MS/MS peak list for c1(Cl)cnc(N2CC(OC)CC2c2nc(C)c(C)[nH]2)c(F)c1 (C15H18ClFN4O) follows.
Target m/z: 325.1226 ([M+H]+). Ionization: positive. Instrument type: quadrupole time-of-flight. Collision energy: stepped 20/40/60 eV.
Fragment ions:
97.077 15 C5H9N2+
123.092 5
129.986 15 C5H2ClFN+
132.068 6 C8H8N2+
135.092 9
136.043 5 C7H5FN2+
147.092 100 C9H11N2+
159.012 3 C6H5ClFN2+
162.059 4 C9H7FN2+
171.012 23 C7H5ClFN2+
197.028 12 C9H7ClFN2+
203.039 11 C8H9ClFN2O+
229.054 9 C10H11ClFN2O+
293.097 7 C14H15ClFN4+
325.123 21 C15H19ClFN4O+
CCS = 174.7
